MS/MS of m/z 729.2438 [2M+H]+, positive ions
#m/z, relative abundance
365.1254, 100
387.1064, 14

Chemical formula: C19H16N4O4. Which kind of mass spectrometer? Bruker timsTOF Pro 2. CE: 20 eV. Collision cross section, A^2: 256.1.
